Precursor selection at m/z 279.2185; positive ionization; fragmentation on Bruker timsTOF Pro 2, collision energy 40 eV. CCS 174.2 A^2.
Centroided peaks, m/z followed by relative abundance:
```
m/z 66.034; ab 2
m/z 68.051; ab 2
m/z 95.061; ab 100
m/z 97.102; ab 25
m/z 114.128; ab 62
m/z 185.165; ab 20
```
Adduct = [M+H]+
Formula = C15H26N4O
Smiles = Cc1n[nH]cc1CN(C)CC(=O)NCC1CCCCC1
